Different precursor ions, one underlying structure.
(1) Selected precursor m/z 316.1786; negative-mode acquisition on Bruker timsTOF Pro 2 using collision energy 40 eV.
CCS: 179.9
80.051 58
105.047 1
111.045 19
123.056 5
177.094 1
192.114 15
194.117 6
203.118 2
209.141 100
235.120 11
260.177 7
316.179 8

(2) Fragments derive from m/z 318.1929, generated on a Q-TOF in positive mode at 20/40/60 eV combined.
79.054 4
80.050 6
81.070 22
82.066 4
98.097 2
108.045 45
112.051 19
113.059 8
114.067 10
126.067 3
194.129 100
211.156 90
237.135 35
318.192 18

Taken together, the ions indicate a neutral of 317.1859 from 316.1786 as [M-H]-; 317.1856 from 318.1929 as [M+H]+.
1. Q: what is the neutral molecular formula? C16H23N5O2
2. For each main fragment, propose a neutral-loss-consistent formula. from the [M+H]+ precursor, 237.135 C11H17N4O2+, 211.156 C10H19N4O+, 194.129 C10H16N3O+, 108.045 C6H6NO+, 81.070 C6H9+
3. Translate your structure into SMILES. Cc1cc[nH]c1C(=O)NC1CCCCC1Cc1n[nH]c(=O)n1C
